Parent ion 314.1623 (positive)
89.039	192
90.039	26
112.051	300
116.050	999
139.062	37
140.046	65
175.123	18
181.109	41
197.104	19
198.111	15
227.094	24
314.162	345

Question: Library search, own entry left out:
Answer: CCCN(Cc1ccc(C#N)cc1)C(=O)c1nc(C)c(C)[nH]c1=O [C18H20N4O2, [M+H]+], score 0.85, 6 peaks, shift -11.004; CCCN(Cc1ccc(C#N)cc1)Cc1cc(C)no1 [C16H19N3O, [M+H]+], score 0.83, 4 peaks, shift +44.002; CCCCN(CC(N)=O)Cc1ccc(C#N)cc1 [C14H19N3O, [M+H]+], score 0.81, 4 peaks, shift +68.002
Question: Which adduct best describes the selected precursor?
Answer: [M+H]+
Question: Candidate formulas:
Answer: C10H21F2N5O4 (-3.6 ppm), C16H19N5O2 (+3.7 ppm), C12H24FNO7 (+4.3 ppm), C11H19F4N5O (+7.8 ppm); 26 CHNOPSFCl formulas within 10 ppm
Question: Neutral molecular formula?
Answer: C16H19N5O2
Question: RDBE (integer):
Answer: 10
Question: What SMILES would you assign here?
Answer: CCCN(Cc1ccc(C#N)cc1)C(=O)Cn1ncn(C)c1=O
Question: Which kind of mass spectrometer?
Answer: Bruker timsTOF Pro 2
Question: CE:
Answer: 20/40/60 eV combined
